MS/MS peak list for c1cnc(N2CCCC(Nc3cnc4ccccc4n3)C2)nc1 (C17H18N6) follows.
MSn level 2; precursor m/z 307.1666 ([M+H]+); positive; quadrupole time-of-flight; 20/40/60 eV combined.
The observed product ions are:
strong (>30%): 134.0719 162.1033 307.1679
medium (5-30%): 79.0298 108.0561 212.1188
weak (<5%): 106.0407 120.0564 170.0724
Ion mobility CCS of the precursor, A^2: 167.8
